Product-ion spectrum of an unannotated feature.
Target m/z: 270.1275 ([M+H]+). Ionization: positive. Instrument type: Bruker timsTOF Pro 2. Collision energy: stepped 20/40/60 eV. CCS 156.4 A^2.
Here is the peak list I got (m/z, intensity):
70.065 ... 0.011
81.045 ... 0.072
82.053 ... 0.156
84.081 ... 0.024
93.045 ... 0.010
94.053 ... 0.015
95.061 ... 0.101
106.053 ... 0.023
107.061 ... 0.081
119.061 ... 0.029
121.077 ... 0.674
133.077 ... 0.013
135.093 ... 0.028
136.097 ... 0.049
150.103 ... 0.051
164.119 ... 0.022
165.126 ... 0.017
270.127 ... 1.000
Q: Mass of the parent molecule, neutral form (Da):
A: 269.1198
Q: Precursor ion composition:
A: C12H20N3O2S+
Q: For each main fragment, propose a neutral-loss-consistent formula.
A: 121.077 C7H9N2+, 107.061 C6H7N2+, 95.061 C5H7N2+, 82.053 C4H6N2+, 81.045 C4H5N2+
Q: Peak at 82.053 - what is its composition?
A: C4H6N2+
Q: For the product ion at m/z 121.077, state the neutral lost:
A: C5H11NO2S
Q: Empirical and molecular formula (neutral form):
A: C12H19N3O2S
Q: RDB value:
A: 5
Q: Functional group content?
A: sulfonamide, imidazole
Q: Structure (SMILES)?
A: CN(CC1CCc2nccn2C1)S(=O)(=O)C1CC1
